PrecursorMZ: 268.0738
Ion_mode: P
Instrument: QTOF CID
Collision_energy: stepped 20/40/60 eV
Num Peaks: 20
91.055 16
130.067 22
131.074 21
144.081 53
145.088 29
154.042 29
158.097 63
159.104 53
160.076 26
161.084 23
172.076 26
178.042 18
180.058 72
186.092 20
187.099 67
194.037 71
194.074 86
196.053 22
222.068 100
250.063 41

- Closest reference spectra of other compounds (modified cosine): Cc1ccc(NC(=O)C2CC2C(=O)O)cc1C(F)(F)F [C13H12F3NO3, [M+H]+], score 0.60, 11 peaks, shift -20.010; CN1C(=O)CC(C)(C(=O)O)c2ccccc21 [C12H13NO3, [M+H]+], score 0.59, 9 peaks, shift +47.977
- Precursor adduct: [M+H]+
- Formula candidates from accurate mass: C13H14ClNO3 (+1.1 ppm), C11H16ClF2NS (+1.9 ppm), C12H11F2N3S (+8.8 ppm), C8H14FN3O4S (-8.9 ppm), C6H8F3N7O2 (-9.9 ppm); 27 CHNOPSFCl formulas within 10 ppm
- Neutral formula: C13H14ClNO3
- Anyone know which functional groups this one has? carboxylic acid, amide, benzene ring, aryl chloride
- Compound: 2-[(3-chloro-4-methylphenyl)(methyl)carbamoyl]cyclopropane-1-carboxylic acid
- Which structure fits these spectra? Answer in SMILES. Cc1ccc(N(C)C(=O)C2CC2C(=O)O)cc1Cl
